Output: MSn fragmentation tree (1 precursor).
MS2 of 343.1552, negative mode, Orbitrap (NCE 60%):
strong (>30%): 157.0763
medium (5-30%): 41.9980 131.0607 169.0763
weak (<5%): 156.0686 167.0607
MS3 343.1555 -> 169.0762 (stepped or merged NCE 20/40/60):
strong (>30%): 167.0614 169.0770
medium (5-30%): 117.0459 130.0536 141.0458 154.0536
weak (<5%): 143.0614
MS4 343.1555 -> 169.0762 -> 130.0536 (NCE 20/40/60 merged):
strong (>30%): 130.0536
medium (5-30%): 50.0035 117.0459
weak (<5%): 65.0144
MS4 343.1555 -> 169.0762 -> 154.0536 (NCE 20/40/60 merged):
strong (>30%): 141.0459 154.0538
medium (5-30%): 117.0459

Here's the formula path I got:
C21H19N4O- -(C10H10N2O)-> C11H9N2- -(C3H3)-> C8H6N2-
C21H19N4O- -(C10H10N2O)-> C11H9N2- -(CH3)-> C10H6N2-
Adduct	[M-H]-
Formula	C21H20N4O
Smiles	c12ccccc1nc(C1CCCN1C(=O)c1cn(C)c3ccccc13)[nH]2
